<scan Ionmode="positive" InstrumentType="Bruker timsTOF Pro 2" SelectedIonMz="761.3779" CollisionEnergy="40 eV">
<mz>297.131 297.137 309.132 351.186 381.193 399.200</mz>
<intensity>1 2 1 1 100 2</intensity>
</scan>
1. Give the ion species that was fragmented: [2M+H]+
2. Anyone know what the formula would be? C21H24N4O3
3. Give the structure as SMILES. c1c(-c2nc(C)co2)ccc(C)c1NC(=O)c1cnn(C2CCOCC2)c1C
